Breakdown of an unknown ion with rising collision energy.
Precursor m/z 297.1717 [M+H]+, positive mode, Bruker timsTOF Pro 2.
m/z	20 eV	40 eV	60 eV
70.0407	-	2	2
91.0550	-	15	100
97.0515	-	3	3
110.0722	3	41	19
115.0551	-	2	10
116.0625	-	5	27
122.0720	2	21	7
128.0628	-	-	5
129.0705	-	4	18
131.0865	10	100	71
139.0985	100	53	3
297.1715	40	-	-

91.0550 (C7H7+) becomes the base peak at high energy, while 139.0985 (C6H11N4+) holds that role at low energy.
Fragments: 139.0985 C6H11N4+; 131.0865 C10H11+; 129.0705 C10H9+; 122.0720 C6H8N3+; 116.0625 C9H8+; 110.0722 C5H8N3+; 91.0550 C7H7+
Formula: C17H20N4O
Smiles: O=C(NCc1nncn1C1CC1)C1CCCc2ccccc21
